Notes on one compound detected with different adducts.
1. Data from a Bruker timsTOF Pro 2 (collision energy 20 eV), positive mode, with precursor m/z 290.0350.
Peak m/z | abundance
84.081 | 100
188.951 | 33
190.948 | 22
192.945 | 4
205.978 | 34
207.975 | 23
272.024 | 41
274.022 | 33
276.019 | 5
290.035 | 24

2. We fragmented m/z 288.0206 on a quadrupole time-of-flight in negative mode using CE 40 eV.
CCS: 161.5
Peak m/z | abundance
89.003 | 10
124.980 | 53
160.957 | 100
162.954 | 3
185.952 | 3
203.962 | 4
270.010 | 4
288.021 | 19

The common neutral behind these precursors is 289.0277 from 290.0350 as [M+H]+; 289.0279 from 288.0206 as [M-H]-.
formula: C12H13Cl2NO3
fragments: from the [M+H]+ precursor, 272.024 C12H12Cl2NO2+; 205.978 C7H6Cl2NO2+; 188.951 C7H3Cl2O2+; 84.081 C5H10N+
smiles: O=C(NC1CCCC1O)c1cc(Cl)cc(Cl)c1O
